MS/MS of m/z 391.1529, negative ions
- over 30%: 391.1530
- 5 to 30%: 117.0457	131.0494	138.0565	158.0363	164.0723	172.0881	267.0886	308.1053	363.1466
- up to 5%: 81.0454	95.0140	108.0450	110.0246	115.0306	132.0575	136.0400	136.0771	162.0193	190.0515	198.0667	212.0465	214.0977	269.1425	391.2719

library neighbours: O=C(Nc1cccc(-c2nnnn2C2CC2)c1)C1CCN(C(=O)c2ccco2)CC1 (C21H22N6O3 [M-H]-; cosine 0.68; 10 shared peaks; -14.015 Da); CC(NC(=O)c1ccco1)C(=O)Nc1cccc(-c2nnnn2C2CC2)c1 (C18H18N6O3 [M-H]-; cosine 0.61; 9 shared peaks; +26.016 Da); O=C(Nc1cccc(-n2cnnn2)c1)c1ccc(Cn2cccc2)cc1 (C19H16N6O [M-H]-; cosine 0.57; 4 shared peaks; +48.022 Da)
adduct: [M-H]-
formula: C20H20N6O3
precursor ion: C20H19N6O3-
groups: amide, benzene ring, pyrrolidine, furan
smiles: O=C(Nc1cccc(-c2nnnn2C2CC2)c1)C1CCCN1C(=O)c1ccco1
name: (2S)-N-[3-(1-cyclopropyl-1H-1,2,3,4-tetrazol-5-yl)phenyl]-1-(furan-2-carbonyl)pyrrolidine-2-carboxamide
instrument: Bruker timsTOF Pro 2
collision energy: 20/40/60 eV combined
ccs: 193.4
